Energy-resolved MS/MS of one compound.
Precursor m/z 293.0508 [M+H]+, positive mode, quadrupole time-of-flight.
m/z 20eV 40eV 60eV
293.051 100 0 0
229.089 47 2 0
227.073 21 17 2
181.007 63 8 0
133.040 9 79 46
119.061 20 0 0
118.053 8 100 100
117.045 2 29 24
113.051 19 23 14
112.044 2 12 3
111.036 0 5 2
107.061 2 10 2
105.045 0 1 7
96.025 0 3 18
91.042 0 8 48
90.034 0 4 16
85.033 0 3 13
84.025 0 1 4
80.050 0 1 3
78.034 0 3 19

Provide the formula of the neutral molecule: C12H9FN4O2S. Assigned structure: O=S(=O)(Nc1ccc(F)cn1)c1c[nH]c2ncccc12. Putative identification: N-(5-fluoropyridin-2-yl)-1H-pyrrolo[2,3-b]pyridine-3-sulfonamide.
